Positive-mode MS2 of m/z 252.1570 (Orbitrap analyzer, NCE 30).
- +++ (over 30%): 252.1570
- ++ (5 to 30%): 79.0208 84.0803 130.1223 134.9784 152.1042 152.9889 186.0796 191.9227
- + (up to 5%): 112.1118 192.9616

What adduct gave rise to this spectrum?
[M+Na]+
State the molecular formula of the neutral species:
C12H23NO3
Annotate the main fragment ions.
152.1042 C7H15NNaO+; 130.1223 C7H16NO+; 112.1118 C7H14N+; 84.0803 C5H10N+
To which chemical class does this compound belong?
Organoheterocyclic compounds > Piperidines > Piperidinecarboxylic acids and derivatives
Name:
Icaridin
Inferred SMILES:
CCC(C)OC(=O)N1CCCCC1CCO
